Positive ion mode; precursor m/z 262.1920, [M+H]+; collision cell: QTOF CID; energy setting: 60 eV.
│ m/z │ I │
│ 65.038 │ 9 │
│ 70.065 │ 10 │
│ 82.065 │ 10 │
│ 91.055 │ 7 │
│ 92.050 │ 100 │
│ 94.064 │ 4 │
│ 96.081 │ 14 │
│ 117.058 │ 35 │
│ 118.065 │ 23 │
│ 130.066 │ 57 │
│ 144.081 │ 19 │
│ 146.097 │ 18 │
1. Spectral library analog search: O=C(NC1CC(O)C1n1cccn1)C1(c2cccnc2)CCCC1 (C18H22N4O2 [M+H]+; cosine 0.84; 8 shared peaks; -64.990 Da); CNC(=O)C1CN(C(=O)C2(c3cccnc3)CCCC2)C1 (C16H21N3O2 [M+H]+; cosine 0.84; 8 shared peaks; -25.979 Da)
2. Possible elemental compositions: C15H23N3O (+2.3 ppm), C14H28ClNO (-4.7 ppm), C8H20FN9 (+8.2 ppm); 5 CHNOPSFCl formulas within 10 ppm
3. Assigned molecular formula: C15H23N3O
4. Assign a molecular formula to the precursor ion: C15H24N3O+
5. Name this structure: N,N-dimethyl-2-{4-[(pyridin-3-yl)methyl]piperidin-1-yl}acetamide
6. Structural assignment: CN(C)C(=O)CN1CCC(Cc2cccnc2)CC1
